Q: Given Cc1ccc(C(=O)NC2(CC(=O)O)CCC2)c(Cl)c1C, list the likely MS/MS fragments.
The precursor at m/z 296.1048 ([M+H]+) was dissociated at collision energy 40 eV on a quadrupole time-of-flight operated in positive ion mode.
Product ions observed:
77.040	2	C6H5+
103.055	8	C8H7+
139.032	22	C8H8Cl+
167.026	100	C9H8ClO+
184.053	2	C9H11ClNO+
